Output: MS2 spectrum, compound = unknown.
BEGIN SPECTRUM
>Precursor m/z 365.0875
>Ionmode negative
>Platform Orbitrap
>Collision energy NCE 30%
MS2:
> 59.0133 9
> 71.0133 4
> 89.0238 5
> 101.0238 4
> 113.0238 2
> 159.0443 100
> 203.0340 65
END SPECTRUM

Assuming [M-H]-, subtracting the adduct gives 365.0875 + 1.0073 = 366.0948 Da for the neutral.
Searched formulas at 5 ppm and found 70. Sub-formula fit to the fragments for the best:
C11H11FN10O4 -0.3 ppm, 100%
C17H18O9 -0.8 ppm, 100%
C13H14F4N4O4 -0.9 ppm, 100%
C12H15N8O4P -1.7 ppm, 100%
C13H15ClN8O3 -2.2 ppm, 100%
Coverage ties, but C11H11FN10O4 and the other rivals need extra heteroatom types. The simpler C17H18O9 is right (-0.8 ppm; RDBE 9).
Here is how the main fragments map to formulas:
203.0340 C11H7O4-, loss of an anhydrohexose (C6H10O5)
159.0443 C10H7O2-, loss of C7H10O7
101.0238 C4H5O3-, loss of C13H12O6
89.0238 C3H5O3-, loss of C14H12O6
59.0133 C2H3O2-, loss of C15H14O7; acetate or sugar cross-ring ion
Substructures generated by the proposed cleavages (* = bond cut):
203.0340 *Oc1cc2occc2cc1C=CC(=O)O
159.0443 *C=Cc1cc2ccoc2cc1O*
101.0238 *C(O)C(O)C(*)CO
The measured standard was Psoralenoside (C17H18O9), SMILES c12cc(OC3OC(CO)C(O)C(O)C3O)c(C=CC(=O)O)cc1cco2.
Chemical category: Organic oxygen compounds / Organooxygen compounds
